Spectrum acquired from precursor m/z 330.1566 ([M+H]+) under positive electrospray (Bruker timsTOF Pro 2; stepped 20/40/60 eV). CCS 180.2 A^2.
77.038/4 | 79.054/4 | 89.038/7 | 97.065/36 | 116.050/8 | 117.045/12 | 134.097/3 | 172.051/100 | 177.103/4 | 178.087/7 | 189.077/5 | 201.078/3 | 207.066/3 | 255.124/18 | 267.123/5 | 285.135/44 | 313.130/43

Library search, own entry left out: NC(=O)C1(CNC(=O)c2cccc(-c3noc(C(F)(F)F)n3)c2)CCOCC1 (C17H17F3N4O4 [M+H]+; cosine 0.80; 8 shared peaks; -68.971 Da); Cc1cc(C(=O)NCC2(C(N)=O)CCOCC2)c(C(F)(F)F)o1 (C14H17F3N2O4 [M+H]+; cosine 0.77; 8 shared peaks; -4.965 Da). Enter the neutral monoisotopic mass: 329.1488. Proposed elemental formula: C16H19N5O3. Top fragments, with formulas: 313.130 C16H17N4O3+; 285.135 C15H17N4O2+; 172.051 C9H6N3O+. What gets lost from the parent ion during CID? H3N (ammonia) to 313.130; CH3NO (formamide (or NH3 + CO)) to 285.135. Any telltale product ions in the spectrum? 77.038 = phenyl. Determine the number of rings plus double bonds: 10. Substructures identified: amide, benzene ring. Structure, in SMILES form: O=C(N)C1(CNC(=O)c2cnn(-c3ccccc3)n2)CCOCC1.
